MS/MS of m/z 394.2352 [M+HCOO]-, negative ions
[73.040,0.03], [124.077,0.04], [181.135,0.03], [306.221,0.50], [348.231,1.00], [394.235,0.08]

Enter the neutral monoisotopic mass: 349.2365
Which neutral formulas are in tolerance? C19H31N3O3 (+1.3 ppm), C13H32N7O2P (+4.3 ppm), C19H34ClF2N (+6.3 ppm); 16 CHNOPSFCl formulas within 10 ppm
What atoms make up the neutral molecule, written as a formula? C19H31N3O3
Which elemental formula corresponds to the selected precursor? C20H32N3O5-
Which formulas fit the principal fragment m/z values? 348.231 C19H30N3O3-; 306.221 C17H28N3O2-; 124.077 C7H10NO-
Any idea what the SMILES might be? CC(=O)NCC(=O)NCC1CCC(CNC(=O)C2CC23CCC3)CC1
Instrument: Bruker timsTOF Pro 2
Energy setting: 20/40/60 eV combined
CCS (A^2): 200.9
